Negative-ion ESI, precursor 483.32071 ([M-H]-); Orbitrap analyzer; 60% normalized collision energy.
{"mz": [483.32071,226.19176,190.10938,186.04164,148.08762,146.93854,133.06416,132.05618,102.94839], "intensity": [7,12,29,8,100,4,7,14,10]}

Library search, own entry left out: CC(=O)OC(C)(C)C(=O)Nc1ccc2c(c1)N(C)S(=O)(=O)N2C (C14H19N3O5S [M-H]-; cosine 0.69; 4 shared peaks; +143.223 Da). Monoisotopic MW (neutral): 484.3274. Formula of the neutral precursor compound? C25H40N8O2. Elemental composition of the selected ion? C25H39N8O2-. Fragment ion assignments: 226.19176 C12H24N3O-, 190.10938 C9H12N5-, 186.04164 C8H4N5O-, 148.08762 C8H10N3-, 133.06416 C7H7N3-. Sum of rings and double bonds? 10. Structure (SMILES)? O=C(C)NC1CC(NC(C)(C)C)CCC1N1CCC(Nc2ncnc3cc(C(C)(C)C)nn23)C1=O.
